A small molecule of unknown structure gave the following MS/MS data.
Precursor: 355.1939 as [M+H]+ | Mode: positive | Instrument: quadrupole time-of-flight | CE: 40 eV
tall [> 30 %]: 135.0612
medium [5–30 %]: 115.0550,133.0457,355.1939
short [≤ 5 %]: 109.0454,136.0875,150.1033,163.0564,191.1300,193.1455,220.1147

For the [M+H]+ case the neutral comes to 355.1939 - 1.0073 = 354.1866 Da.
formula_candidates=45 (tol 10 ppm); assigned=C20H23FN4O; error=+2.9 ppm; rdbe=11
Which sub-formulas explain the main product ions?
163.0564 C10H8FO+, loss of C10H16N4
135.0612 C9H8F+, loss of C11H16N4O
133.0457 C9H6F+, loss of C11H18N4O
109.0454 C7H6F+, loss of C13H18N4O; fluorobenzyl
The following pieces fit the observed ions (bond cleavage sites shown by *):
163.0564 *C(=O)C1(c2cccc(F)c2)CC1
135.0612 *C1(c2cccc(F)c2)CC1
133.0457 *C1(c2cccc(F)c2)CC1
Taken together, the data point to Cc1ccc(N2CCCN(C(=O)C3(c4cccc(F)c4)CC3)CC2)nn1 (C20H23FN4O).
